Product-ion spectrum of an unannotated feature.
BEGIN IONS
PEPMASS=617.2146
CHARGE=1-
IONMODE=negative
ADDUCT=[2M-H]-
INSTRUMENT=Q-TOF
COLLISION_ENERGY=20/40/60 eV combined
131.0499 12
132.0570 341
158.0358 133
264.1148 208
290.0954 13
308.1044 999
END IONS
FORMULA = C17H15N3O3
SMILES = O=C(CCc1ccccc1C(=O)O)Nc1nc2ccccc2[nH]1
